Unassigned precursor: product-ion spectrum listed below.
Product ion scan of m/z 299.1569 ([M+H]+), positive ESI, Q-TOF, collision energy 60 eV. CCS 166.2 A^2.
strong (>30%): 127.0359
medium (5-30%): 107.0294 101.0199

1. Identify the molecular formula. C15H20F2N2O2
2. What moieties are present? amide, methoxy, tertiary amine, benzene ring, pyrrolidine, aryl fluoride
3. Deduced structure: CNC(=O)C1(COC)CCCN1Cc1ccc(F)c(F)c1
4. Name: 1-[(3,4-difluorophenyl)methyl]-2-(methoxymethyl)-N-methylpyrrolidine-2-carboxamide
